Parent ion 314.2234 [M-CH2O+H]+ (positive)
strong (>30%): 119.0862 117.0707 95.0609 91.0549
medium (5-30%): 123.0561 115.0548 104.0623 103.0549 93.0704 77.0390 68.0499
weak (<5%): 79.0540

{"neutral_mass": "343.2260", "formula": "C20H29N3O2", "fragments": "117.0707 C9H9+, 104.0623 C8H8+, 103.0549 C8H7+, 95.0609 C5H7N2+, 91.0549 C7H7+", "diagnostic_ions": "77.0390 = phenyl", "smiles": "C1CC1C(NC(=O)NCC1CCN(c2cccc(OC)c2)C1)C1CC1", "instrument": "Bruker timsTOF Pro 2", "collision_energy": "60 eV", "ccs": "183.2"}
